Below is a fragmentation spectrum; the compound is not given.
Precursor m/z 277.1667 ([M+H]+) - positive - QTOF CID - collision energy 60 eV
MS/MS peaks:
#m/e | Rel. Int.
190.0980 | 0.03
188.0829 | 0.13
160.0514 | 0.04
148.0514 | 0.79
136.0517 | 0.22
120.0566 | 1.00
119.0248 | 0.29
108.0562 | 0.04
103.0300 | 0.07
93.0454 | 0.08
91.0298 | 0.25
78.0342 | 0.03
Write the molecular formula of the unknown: C14H20N4O2. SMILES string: CC1(O)CN(C(=O)Nc2cccnc2N2CCCC2)C1.
